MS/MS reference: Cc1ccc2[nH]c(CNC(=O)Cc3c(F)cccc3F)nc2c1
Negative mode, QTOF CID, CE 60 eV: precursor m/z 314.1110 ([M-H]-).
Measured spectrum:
- {95.0291, 0.03} "C6H4F-"
- {102.0349, 0.14} "C7H4N-"
- {107.0288, 0.05} "C7H4F-"
- {127.0370, 0.30} "C7H5F2-"
- {130.0326, 0.02}
- {131.0612, 0.97} "C8H7N2-"
- {134.0411, 0.12} "C8H5FN-"
- {144.0700, 1.00}
- {149.0287, 0.17} "C8H4FNO-"
- {150.0358, 0.82} "C8H5FNO-"
- {160.0882, 0.49} "C9H10N3-"
- {162.0372, 0.14} "C9H5FNO-"
